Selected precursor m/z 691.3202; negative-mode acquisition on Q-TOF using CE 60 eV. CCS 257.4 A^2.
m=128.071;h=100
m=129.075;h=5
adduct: [2M-H]-
neutral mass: 346.1641
formula: C17H22N4O4
smiles: COc1ccc2c(c1)nc(CNC(=O)N1CCCC(C(=O)O)C1)n2C
name: 1-{[(5-methoxy-1-methyl-1H-1,3-benzodiazol-2-yl)methyl]carbamoyl}piperidine-3-carboxylic acid
